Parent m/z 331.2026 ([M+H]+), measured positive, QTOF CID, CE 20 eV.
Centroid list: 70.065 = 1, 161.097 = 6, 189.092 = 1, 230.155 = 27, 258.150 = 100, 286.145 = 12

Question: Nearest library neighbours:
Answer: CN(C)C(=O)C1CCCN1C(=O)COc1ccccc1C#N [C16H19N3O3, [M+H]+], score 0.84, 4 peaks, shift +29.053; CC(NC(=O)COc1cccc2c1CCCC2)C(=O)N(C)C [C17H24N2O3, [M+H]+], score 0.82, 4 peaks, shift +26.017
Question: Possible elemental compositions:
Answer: C16H27FN2O4 (-0.5 ppm), C19H26N2O3 (+3.0 ppm), C13H28F2N2O5 (-4.0 ppm), C16H30ClF3O (+4.8 ppm), C19H29ClF2 (+8.3 ppm); 25 CHNOPSFCl formulas within 10 ppm
Question: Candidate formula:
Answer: C19H26N2O3
Question: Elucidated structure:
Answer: CN(C)C(=O)C1CCCN1C(=O)COc1ccc2c(c1)CCCC2
Question: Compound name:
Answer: N,N-dimethyl-1-[2-(5,6,7,8-tetrahydronaphthalen-2-yloxy)acetyl]pyrrolidine-2-carboxamide
